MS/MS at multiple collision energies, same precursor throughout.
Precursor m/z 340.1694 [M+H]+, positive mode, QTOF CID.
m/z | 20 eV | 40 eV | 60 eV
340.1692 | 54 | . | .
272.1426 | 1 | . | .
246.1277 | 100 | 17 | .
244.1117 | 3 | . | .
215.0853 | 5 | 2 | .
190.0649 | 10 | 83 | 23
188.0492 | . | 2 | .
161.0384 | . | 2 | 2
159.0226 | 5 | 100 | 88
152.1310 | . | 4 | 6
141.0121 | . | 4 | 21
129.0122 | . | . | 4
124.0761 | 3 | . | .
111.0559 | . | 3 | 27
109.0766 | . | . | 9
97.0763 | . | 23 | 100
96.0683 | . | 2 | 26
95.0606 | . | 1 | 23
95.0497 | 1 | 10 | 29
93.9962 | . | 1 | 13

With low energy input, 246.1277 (C10H20N3O2S+) is the prominent product ion; with high energy input, 97.0763 (C5H9N2+) is.
fragments: 246.1277 C10H20N3O2S+, 159.0226 C5H7N2O2S+, 141.0121 C5H5N2OS+, 97.0763 C5H9N2+, 96.0683 C5H8N2+, 95.0606 C5H7N2+, 95.0497 C6H7O+, 93.9962 CH4NO2S+
formula: C16H25N3O3S
smiles: CC(C)Cn1nc(C)c(S(=O)(=O)N(C)C(C)c2ccco2)c1C
